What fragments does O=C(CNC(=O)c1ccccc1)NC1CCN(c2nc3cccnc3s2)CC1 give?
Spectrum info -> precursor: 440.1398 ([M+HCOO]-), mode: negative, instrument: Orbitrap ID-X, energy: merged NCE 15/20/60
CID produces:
Mz 41.998 Int 6 CNO-
Mz 116.050 Int 13 C8H6N-
Mz 134.060 Int 6 C8H8NO-
Mz 150.012 Int 33 C6H4N3S-
Mz 160.039 Int 39
Mz 231.112 Int 11
Mz 394.133 Int 100 C20H20N5O2S-
